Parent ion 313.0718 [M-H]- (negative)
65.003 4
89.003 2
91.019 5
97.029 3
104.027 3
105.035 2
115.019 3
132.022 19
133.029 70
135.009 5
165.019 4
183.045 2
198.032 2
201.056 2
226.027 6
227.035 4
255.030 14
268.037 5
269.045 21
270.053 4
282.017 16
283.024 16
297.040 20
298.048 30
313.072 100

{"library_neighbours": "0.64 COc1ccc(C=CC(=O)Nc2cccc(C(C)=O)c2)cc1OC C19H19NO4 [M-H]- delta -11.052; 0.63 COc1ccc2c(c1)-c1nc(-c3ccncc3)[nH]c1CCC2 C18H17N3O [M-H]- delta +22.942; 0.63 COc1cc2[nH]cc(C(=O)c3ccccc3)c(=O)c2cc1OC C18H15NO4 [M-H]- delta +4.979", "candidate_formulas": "C17H14O6 (+0.1 ppm), C12H21Cl2FN2S (+1.3 ppm), C12H17F3O4S (-2.8 ppm), C9H12FN8O2P (-4.5 ppm); 35 CHNOPSFCl formulas within 5 ppm", "formula": "C17H14O6", "fragments": "298.048 C16H10O6-, 297.040 C16H9O6-, 269.045 C15H9O5-", "rdbe": "11", "smiles": "COc1cc(OC)c2c(=O)cc(-c3ccc(O)c(O)c3)oc2c1", "name": "5,7-Dimethoxyluteolin", "instrument": "Orbitrap ID-X, MSn scans merged into one pseudo-MS2", "collision_energy": "NCE 20/40/45/60 merged"}
